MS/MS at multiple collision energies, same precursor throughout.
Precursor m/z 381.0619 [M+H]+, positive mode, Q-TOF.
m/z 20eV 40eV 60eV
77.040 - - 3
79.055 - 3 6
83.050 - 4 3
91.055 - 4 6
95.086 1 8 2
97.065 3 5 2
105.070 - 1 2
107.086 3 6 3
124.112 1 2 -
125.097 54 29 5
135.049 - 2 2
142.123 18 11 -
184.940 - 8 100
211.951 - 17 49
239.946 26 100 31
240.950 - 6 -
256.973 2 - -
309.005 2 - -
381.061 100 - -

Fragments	239.946 C9H4BrFNO+; 211.951 C8H4BrFN+; 142.123 C8H16NO+; 125.097 C8H13O+
Formula	C17H18BrFN2O2
Smiles	CC1(C)C(NC(=O)c2cc3c(F)cc(Br)cc3[nH]2)C2CCOC21
Name	6-bromo-N-{7,7-dimethyl-2-oxabicyclo[3.2.0]heptan-6-yl}-4-fluoro-1H-indole-2-carboxamide
